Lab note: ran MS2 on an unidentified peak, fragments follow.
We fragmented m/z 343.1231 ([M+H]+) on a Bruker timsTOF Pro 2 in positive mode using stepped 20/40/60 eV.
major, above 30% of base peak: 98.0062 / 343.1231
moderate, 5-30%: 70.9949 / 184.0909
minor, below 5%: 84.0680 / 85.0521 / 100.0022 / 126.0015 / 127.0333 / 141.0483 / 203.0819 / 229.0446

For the [M+H]+ case the neutral comes to 343.1231 - 1.0073 = 342.1158 Da.
Mass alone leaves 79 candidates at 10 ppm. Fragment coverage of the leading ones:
C12H21F3N4S2 -0.4 ppm, 99%
C17H18N4O2S +2.3 ppm, 100%
C9H22N6O4S2 +4.2 ppm, 99%
C14H16F2N4O4 +5.4 ppm, 100%
In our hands C17H18N4O2S and C14H16F2N4O4 covered the product ions equally; we went with C17H18N4O2S (+2.3 ppm, RDBE 11).
Interpretation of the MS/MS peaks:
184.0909 C8H14N3S+, loss of C9H5NO2
127.0333 C5H7N2S+, loss of C12H12N2O2
98.0062 C4H4NS+, loss of C13H15N3O2
Structural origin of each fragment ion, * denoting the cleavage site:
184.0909 *N1CCN(Cc2cscn2)CC1
98.0062 *Cc1cscn1
On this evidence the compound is 4-(2-oxo-2-{4-[(1,3-thiazol-4-yl)methyl]piperazin-1-yl}ethoxy)benzonitrile (C17H18N4O2S), SMILES N#Cc1ccc(OCC(=O)N2CCN(Cc3cscn3)CC2)cc1.
